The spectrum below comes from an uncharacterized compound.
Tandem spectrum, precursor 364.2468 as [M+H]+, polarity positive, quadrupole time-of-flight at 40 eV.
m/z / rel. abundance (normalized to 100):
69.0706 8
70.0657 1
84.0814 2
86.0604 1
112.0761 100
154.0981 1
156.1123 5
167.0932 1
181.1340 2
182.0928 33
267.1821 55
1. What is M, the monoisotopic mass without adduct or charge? 363.2383
2. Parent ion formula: C17H30N7O2+
3. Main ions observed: 267.1821 C13H23N4O2+; 182.0928 C8H12N3O2+; 156.1123 C7H14N3O+; 112.0761 C6H10NO+; 69.0706 C5H9+
4. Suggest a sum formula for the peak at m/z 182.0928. C8H12N3O2+
5. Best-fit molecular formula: C17H29N7O2
6. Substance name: N-[2-(3-ethyl-4H-1,2,4-triazol-4-yl)ethyl]-4-(piperidine-1-carbonyl)piperazine-1-carboxamide
7. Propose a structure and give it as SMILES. CCc1nncn1CCNC(=O)N1CCN(C(=O)N2CCCCC2)CC1
